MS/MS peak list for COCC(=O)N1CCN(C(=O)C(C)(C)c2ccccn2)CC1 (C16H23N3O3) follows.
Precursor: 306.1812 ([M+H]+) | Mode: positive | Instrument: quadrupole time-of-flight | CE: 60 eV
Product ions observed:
BIG PEAKS [> 30 %]: 92.050; 120.081 | MID-SIZE PEAKS [5–30 %]: 78.035; 118.066 | SMALL PEAKS [≤ 5 %]: 80.050; 104.050
CCS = 163.3
